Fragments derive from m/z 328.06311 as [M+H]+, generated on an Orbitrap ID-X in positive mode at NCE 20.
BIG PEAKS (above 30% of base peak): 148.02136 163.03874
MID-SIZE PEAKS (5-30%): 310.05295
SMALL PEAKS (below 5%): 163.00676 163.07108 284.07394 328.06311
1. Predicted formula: C17H13NO4S
2. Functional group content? ester, benzene ring, thiazole
3. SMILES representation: O=C(OCc1nc2ccccc2s1)c1ccc2c(c1)OCCO2
